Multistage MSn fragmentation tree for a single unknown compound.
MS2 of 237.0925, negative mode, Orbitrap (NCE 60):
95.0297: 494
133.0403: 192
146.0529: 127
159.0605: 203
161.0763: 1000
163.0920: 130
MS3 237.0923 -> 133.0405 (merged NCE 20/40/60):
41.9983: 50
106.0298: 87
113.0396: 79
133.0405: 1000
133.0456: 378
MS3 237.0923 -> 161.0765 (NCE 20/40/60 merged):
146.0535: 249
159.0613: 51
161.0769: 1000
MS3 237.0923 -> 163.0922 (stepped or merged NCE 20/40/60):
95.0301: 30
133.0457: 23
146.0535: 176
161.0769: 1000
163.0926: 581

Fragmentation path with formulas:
C13H14FO3- -(C2H4O3)-> C11H10F-
C13H14FO3- -(C2H2O3)-> C11H12F-
Adduct: [M-H]-
Formula: C13H15FO3
Smiles: O=C(O)C1(Cc2ccc(F)cc2)CCOCC1
